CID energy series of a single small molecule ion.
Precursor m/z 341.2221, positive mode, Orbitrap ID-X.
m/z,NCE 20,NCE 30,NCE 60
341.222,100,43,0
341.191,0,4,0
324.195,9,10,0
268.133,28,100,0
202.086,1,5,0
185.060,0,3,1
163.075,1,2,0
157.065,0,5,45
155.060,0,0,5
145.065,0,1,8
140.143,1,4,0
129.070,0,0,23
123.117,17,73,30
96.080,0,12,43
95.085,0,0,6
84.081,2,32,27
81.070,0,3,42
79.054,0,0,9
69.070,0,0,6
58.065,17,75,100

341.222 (C21H29N2O2+) is most intense at low collision energy but is overtaken by 58.065 (C3H8N+) at high collision energy.
Adduct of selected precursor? [M+H]+. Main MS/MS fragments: 324.195 C21H26NO2+, 268.133 C17H18NO2+, 157.065 C11H9O+, 129.070 C10H9+, 123.117 C9H15+, 96.080 C6H10N+, 84.081 C5H10N+, 81.070 C6H9+. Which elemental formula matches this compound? C21H28N2O2. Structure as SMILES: CC1(C)CC(NC(=O)COc2ccc3ccccc3c2)CC(C)(C)N1.
